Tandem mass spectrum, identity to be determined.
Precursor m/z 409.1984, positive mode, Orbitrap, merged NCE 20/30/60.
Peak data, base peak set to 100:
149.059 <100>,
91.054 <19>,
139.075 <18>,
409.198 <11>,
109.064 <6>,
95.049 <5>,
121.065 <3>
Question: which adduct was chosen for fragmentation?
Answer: [M+H]+
Question: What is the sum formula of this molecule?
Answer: C21H24N6O3
Question: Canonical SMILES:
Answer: COc1cc(C(=O)N2CCN(C(=O)c3nc4nc(C)cc(C)n4n3)CC2)ccc1C
Question: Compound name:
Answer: 1-{5,7-dimethyl-[1,2,4]triazolo[1,5-a]pyrimidine-2-carbonyl}-4-(3-methoxy-4-methylbenzoyl)piperazine
